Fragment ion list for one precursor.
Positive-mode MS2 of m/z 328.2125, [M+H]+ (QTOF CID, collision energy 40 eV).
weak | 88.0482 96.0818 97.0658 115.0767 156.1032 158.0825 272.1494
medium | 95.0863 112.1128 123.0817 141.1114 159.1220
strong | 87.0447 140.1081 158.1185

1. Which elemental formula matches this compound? C17H29NO5
2. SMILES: CC1CCC(C(=O)OC(C)(C)C)C(C)N1C(=O)C1COCCO1
3. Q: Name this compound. rac-tert-butyl (2R,3R,6S)-1-(1,4-dioxane-2-carbonyl)-2,6-dimethylpiperidine-3-carboxylate
